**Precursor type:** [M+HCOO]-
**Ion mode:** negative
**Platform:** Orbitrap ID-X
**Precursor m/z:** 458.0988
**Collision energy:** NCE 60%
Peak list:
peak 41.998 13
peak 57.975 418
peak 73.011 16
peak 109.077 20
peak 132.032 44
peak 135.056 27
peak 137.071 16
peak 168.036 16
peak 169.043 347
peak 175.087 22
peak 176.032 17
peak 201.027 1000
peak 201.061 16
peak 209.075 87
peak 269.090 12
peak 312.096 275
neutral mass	413.1021
candidate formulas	C15H25ClNO8P (-0.1 ppm), C12H21Cl2F4N5O2 (-0.6 ppm), C18H18F3N3O3S (-3.6 ppm), C16H12F5N7O (-4.2 ppm); 105 CHNOPSFCl formulas within 5 ppm
formula	C18H18F3N3O3S
smiles	CC(C)c1cc(=O)n2c(n1)SCC2CC(=O)Nc1ccc(OC(F)(F)F)cc1
